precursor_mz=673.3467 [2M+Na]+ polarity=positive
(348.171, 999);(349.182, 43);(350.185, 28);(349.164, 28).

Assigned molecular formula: C19H23N3O2. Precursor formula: C38H46N6NaO4+. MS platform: Bruker timsTOF Pro 2. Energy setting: 20 eV. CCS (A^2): 285.6.
